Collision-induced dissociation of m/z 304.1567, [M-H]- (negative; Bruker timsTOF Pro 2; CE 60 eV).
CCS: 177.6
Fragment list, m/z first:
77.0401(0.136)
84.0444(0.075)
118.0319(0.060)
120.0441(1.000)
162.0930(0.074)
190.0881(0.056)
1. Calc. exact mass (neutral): 305.1627
2. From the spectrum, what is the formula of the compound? C17H23NO4
3. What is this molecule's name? 3-(4-propoxyazepane-1-carbonyl)benzoic acid
4. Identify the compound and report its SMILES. C(=O)(c1cccc(C(=O)O)c1)N1CCCC(OCCC)CC1
